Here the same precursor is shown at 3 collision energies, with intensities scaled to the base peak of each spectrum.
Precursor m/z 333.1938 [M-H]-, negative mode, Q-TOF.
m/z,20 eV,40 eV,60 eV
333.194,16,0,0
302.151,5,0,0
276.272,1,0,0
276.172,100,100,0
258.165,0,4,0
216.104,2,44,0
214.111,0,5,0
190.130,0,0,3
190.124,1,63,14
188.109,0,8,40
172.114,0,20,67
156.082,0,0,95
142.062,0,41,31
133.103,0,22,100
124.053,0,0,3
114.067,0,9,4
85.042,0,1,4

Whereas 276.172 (C15H22N3O2-) is the most intense fragment under gentle conditions, 133.103 (C10H13-) prevails under harsh ones.
fragments: 276.172 C15H22N3O2-; 216.104 C13H14NO2-; 190.124 C12H16NO-; 188.109 C12H14NO-; 172.114 C12H14N-; 156.082 C11H10N-; 142.062 C5H8N3O2-; 133.103 C10H13-
formula: C17H26N4O3
name: 2-[(4-tert-butylphenyl)formamido]-N-{2-[(methylcarbamoyl)amino]ethyl}acetamide
smiles: CNC(=O)NCCNC(=O)CNC(=O)c1ccc(C(C)(C)C)cc1
